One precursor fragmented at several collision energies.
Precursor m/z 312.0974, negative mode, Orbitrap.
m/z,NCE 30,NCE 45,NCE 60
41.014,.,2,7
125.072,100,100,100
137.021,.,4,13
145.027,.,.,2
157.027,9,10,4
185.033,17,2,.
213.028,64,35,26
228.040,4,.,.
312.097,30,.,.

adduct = [M-H]-
fragments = 213.028 C9H4F3N2O-; 185.033 C8H4F3N2-
formula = C14H14F3N3O2
smiles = CCCCC(=O)Nc1nnc(-c2ccc(C(F)(F)F)cc2)o1
